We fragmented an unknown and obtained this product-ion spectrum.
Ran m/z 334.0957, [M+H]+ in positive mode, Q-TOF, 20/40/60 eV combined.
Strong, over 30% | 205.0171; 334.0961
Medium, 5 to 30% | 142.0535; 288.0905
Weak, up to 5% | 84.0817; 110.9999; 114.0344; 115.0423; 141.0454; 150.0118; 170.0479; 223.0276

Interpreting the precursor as [M+H]+ gives M = 334.0957 - 1.0073, i.e. 333.0884 Da.
My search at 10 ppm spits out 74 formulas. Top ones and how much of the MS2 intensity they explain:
C16H16ClN3O3 +1.2 ppm, 100%
C15H16N3O4P +1.7 ppm, 100%
C14H12FN5O4 +3.3 ppm, 100%
C14H20FNO3S2 +4.7 ppm, 98%
C14H12F5N3O -4.9 ppm, 100%
Fragment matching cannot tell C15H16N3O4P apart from C16H16ClN3O3; the correct formula is C16H16ClN3O3 (+1.2 ppm, RDBE 10).
Subformula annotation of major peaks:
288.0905 C15H15ClN3O+, loss of formic acid (or H2O + CO) (CH2O2)
205.0171 C10H6ClN2O+, loss of C6H11NO2
141.0454 C9H5N2+, loss of C7H12ClNO3
Best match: CC1(C(=O)O)CCN(C(=O)c2ccn(-c3cccc(Cl)c3)n2)C1 [C16H16ClN3O3]
